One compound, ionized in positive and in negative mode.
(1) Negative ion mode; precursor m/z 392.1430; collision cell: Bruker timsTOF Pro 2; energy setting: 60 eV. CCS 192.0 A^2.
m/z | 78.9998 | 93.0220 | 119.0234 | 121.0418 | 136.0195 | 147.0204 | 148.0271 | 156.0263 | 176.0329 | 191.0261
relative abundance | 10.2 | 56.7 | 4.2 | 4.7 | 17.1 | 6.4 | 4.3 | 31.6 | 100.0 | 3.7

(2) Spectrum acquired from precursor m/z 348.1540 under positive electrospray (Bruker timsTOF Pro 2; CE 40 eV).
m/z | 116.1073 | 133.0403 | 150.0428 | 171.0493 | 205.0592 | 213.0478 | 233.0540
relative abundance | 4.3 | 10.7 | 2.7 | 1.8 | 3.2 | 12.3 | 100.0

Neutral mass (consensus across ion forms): 347.1448 from 392.1430 as [M+HCOO]-, 347.1467 from 348.1540 as [M+H]+
- Formula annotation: C15H20F3N3O3
- Can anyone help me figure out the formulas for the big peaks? from the [M+H]+ precursor, 233.0540 C9H8F3N2O2+, 205.0592 C8H8F3N2O+, 116.1073 C6H14NO+
- SMILES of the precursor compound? CCC1CN(C(=O)NCc2ccnc(OCC(F)(F)F)c2)CCO1
